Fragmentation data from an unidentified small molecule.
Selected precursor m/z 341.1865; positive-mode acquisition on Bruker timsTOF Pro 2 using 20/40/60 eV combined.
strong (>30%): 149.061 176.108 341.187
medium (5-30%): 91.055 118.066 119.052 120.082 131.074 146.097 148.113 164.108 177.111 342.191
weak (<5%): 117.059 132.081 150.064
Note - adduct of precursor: [M+H]+. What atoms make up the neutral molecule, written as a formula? C20H24N2O3. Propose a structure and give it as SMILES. COCc1ccccc1C(=O)NCc1ccccc1N1CCOCC1. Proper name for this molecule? 2-(methoxymethyl)-N-{[2-(morpholin-4-yl)phenyl]methyl}benzamide.
